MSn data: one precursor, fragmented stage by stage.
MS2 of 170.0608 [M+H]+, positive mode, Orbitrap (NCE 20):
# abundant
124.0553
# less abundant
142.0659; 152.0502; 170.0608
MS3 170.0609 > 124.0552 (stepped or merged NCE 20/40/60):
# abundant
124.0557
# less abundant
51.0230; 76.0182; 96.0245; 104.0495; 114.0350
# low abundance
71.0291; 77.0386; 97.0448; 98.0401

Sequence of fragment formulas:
C8H9FNO2+ -(CH2O2)-> C7H7FN+
- Formula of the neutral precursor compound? C8H8FNO2
- Give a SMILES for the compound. CC(C(=O)O)c1ncccc1F
